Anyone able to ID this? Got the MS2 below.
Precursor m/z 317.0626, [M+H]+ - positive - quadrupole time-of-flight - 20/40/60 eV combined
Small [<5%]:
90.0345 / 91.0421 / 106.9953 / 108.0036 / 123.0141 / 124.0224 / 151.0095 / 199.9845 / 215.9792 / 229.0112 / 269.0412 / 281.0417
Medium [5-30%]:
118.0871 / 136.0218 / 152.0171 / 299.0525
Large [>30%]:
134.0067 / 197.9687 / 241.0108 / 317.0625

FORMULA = C12H16N2O4S2
SMILES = CN(CC(CO)CO)S(=O)(=O)c1cnc2ccsc2c1
NAME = 2-({N-methylthieno[3,2-b]pyridine-6-sulfonamido}methyl)propane-1,3-diol
